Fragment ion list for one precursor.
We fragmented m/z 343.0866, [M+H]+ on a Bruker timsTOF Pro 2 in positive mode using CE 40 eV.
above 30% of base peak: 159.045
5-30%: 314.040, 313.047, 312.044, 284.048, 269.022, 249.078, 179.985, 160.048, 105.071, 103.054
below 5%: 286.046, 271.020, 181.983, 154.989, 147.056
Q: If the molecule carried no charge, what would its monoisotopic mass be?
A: 342.0771
Q: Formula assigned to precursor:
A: C18H16ClN2O3+
Q: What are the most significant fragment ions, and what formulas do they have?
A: 312.044 C17H11ClNO3+, 179.985 C8H3ClNO2+, 159.045 C10H7O2+
Q: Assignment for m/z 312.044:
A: C17H11ClNO3+
Q: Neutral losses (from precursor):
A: CH5N (methylamine) to 312.044
Q: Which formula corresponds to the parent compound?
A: C18H15ClN2O3
Q: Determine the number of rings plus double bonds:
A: 12
Q: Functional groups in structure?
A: amide; benzene ring; furan; aryl chloride
Q: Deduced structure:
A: c1cccc2c(C)c(C(=O)Nc3ccc(Cl)c(C(=O)NC)c3)oc12
Q: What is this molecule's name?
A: N-[4-chloro-3-(methylcarbamoyl)phenyl]-3-methyl-1-benzofuran-2-carboxamide
